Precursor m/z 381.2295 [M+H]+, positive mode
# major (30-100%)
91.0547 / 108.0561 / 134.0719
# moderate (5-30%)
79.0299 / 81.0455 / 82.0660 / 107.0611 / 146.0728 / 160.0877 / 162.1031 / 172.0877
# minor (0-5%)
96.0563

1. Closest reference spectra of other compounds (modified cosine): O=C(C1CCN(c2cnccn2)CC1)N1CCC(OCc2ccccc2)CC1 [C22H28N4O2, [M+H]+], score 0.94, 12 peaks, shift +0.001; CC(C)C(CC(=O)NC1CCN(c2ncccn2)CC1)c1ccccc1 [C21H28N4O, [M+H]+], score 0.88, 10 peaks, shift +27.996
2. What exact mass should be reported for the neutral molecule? 380.2212
3. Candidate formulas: C12H29FN10OS (-2.2 ppm), C22H28N4O2 (+2.6 ppm), C18H36O6S (-2.7 ppm); 43 CHNOPSFCl formulas within 10 ppm
4. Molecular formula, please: C22H28N4O2
5. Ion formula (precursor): C22H29N4O2+
6. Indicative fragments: 91.0547 = benzyl/tropylium
7. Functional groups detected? amide, benzene ring, piperidine, pyrrolidine
8. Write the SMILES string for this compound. O=C(C1CCN(c2cnccn2)CC1)N1CCC(COCc2ccccc2)C1
9. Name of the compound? 2-(4-{3-[(benzyloxy)methyl]pyrrolidine-1-carbonyl}piperidin-1-yl)pyrazine
10. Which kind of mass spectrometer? Bruker timsTOF Pro 2
11. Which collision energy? 60 eV
12. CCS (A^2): 186.1
